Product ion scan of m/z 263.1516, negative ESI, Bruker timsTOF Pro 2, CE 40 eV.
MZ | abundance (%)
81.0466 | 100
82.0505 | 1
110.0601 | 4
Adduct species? [M-H]-. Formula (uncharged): C13H20N4O2. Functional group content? amide, lactam, pyrazole. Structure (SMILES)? Cc1cnn(CCNC(=O)C2CC(C)CC(=O)N2)c1.
